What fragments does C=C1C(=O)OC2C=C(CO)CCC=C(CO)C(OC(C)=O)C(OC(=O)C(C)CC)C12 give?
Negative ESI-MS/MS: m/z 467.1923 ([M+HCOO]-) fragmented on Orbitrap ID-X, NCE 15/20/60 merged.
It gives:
259.0964 952 C15H15O4-
231.1020 56 C14H15O3-
229.0863 999 C14H13O3-
227.0706 186
185.0972 44
183.0812 43
181.0657 61
147.0666 50
101.0607 873 C5H9O2-
89.0243 62
59.0136 128 C2H3O2-
44.9979 727 CHO2-
